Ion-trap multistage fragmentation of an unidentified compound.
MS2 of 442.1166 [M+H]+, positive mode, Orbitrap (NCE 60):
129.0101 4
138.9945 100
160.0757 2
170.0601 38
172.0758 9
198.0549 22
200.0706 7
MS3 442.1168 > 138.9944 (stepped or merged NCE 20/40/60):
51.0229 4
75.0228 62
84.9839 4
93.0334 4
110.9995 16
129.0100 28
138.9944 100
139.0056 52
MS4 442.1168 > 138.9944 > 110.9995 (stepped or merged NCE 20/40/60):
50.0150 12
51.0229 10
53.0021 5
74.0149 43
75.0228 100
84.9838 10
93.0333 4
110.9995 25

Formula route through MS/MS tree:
C22H21ClN3O5+ -(C15H17N3O4)-> C7H4ClO+ -(CO)-> C6H4Cl+
1. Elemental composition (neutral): C22H20ClN3O5
2. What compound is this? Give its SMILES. CC(NC(=O)C(Cc1cc(=O)[nH]c2ccccc12)NC(=O)c1ccc(Cl)cc1)C(=O)O
